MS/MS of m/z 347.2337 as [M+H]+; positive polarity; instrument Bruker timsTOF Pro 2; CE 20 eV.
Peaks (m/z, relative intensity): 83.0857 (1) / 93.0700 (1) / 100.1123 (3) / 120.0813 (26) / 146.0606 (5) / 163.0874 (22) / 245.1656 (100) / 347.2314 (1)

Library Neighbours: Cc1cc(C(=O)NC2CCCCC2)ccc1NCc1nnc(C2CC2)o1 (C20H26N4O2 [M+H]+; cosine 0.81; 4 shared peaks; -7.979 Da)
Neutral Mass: 346.2256
Candidate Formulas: C13H30N8OS (+0.3 ppm), C20H30N2O3 (+2.3 ppm), C18H35O4P (-2.5 ppm), C17H31F5O (-8.9 ppm); 19 CHNOPSFCl formulas within 10 ppm
Formula: C20H30N2O3
Precursor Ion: C20H31N2O3+
Fragments: 245.1656 C15H21N2O+, 163.0874 C9H11N2O+, 120.0813 C8H10N+
Smiles: c1cc(CNC(=O)NC(C)C2CCC2)ccc1COC1CCOCC1
